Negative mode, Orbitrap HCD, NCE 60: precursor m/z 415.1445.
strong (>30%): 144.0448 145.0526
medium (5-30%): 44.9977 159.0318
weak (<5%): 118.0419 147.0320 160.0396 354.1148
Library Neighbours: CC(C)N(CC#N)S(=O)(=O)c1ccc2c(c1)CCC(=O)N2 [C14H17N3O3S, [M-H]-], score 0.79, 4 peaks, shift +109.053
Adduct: [M+HCOO]-
Candidate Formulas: C19H22N4O2S (-0.1 ppm), C19H28ClO3P (-0.4 ppm), C12H25ClFN6O2P (+3.7 ppm); 44 CHNOPSFCl formulas within 5 ppm
Formula: C19H22N4O2S
Groups: amide; methoxy; benzene ring; indole; piperidine; thiazole
Smiles: COc1ccc2[nH]cc(CC(=O)NC3CCN(c4nccs4)CC3)c2c1
